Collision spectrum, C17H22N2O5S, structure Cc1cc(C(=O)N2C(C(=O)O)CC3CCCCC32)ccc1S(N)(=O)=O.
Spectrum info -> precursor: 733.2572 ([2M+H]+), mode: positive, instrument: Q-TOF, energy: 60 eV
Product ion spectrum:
(124.113 0.24) C8H14N+|(198.022 1.00) C8H8NO3S+|(200.017 0.07)|(215.048 0.07) C8H11N2O3S+|(367.132 0.10) C17H23N2O5S+
